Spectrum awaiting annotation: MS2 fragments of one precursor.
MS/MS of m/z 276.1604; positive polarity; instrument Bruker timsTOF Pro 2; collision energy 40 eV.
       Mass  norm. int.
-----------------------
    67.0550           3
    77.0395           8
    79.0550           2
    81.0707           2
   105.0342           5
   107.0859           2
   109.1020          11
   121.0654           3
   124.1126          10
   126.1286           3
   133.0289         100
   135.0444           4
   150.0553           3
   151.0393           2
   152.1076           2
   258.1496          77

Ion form [M+H]+; neutral M computed as 276.1604 - 1.0073 = 275.1531.
Q: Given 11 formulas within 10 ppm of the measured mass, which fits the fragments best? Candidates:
C9H21N7OS +1.1 ppm, 98%
C16H21NO3 +3.6 ppm, 100%
C11H22ClN5O +6.7 ppm, 93%
C10H22N5O2P +7.3 ppm, 53%
C16H21NO3 explains the most fragment signal, so it is taken as the formula (+3.6 ppm, 7 rings plus double bonds).
Annotated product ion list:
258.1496 C16H20NO2+, loss of water (H2O)
135.0444 C8H7O2+, loss of C8H15NO
133.0289 C8H5O2+, loss of C8H17NO
124.1126 C8H14N+, loss of C8H8O3
109.1020 C8H13+, loss of C8H9NO3
105.0342 C7H5O+, loss of C9H17NO2; benzoyl
77.0395 C6H5+, loss of C10H17NO3; phenyl
67.0550 C5H7+, loss of C11H15NO3
The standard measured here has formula C16H21NO3 and structure C(O)c1cc(C(=O)N2CC3CCCC(C3)C2)ccc1O.
